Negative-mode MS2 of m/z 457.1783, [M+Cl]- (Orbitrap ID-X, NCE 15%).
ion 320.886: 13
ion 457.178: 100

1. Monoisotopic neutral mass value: 422.2105
2. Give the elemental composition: C23H31FO6
